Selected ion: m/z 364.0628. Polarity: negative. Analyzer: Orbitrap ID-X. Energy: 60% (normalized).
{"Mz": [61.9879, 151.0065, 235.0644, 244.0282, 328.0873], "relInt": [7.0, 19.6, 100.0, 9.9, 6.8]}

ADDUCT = [M+Cl]-
CANDIDATE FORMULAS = C9H18Cl2FN7O (0.0 ppm), C17H16ClN3O2 (+0.9 ppm), C7H16F5N5O2S (-3.3 ppm), C13H9F2N9 (-4.6 ppm); 29 CHNOPSFCl formulas within 5 ppm
FORMULA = C17H16ClN3O2
SMILES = CCCCC(=O)Nc1ccc(-c2nc3ncccc3o2)c(Cl)c1
